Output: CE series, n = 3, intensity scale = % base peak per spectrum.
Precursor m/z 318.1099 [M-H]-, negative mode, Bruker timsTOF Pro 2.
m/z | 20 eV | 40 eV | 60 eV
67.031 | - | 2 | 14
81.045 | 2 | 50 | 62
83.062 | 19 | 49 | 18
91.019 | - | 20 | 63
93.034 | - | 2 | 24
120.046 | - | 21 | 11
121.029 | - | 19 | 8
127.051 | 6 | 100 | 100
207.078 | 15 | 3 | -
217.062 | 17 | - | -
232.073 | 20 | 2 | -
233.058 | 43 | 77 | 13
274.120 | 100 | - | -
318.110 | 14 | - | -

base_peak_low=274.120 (C14H16N3O3-); base_peak_high=127.051 (C5H7N2O2-)
Which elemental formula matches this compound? C15H17N3O5
Give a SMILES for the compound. CC(C)c1noc(=O)n1CC(=O)NCc1ccc2c(c1)OCO2
